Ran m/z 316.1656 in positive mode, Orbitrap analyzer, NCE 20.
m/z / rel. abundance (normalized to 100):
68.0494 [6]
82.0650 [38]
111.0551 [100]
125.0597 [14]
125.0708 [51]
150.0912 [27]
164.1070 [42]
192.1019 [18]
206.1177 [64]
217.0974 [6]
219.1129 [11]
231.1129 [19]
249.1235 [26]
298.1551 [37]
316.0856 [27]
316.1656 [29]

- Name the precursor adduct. [M+H]+
- Proposed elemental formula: C17H21N3O3
- Which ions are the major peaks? 164.1070 C10H14NO+, 125.0708 C6H9N2O+, 111.0551 C5H7N2O+
- Structural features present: amide; methoxy; pyridine
- Compound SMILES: COc1ncccc1NC(=O)CC1(n2cccc2)CCOCC1
- Structure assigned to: EiM08-38832
